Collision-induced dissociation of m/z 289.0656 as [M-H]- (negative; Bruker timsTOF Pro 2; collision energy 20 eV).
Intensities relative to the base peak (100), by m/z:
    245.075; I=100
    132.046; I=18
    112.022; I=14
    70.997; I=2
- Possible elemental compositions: C12H8F2N6O (+0.4 ppm), C9H17F2O6P (-0.7 ppm), C14H14N2O3S (+1.3 ppm), C17H10F4 (+3.5 ppm); 56 CHNOPSFCl formulas within 10 ppm
- What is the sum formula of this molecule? C14H14N2O3S
- Formula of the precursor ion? C14H13N2O3S-
- What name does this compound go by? 2-[3-(2,4-dimethyl-1,3-thiazole-5-amido)phenyl]acetic acid
- Tentative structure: Cc1nc(C)c(C(=O)Nc2cccc(CC(=O)O)c2)s1
